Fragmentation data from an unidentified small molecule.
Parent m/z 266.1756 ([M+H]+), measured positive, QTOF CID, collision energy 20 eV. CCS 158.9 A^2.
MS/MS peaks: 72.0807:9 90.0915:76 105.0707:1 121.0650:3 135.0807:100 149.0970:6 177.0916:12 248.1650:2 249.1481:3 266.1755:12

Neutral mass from [M+H]+: 266.1756 - 1.0073 = 265.1683 Da.
Exam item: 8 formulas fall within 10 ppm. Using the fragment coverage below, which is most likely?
C8H23N7OS -0.6 ppm, 40%
C15H23NO3 +2.0 ppm, 95%
C10H24ClN5O +5.2 ppm, 50%
C9H24N5O2P +5.9 ppm, 51%
C8H20FN7O2 +7.8 ppm, 93%
Since C15H23NO3 explains more fragment intensity than any rival, it was chosen (+2.0 ppm, RDBE 5).
The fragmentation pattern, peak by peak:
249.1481 C15H21O3+, loss of ammonia (H3N)
177.0916 C11H13O2+, loss of C4H11NO
149.0970 C10H13O+, loss of C5H11NO2
135.0807 C9H11O+, loss of C6H13NO2
90.0915 C4H12NO+, loss of C11H12O2
72.0807 C4H10N+, loss of C11H14O3
The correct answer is N-(1-hydroxybutan-2-yl)-3-(3-methoxyphenyl)butanamide, C15H23NO3, SMILES CCC(CO)NC(=O)CC(C)c1cccc(OC)c1.
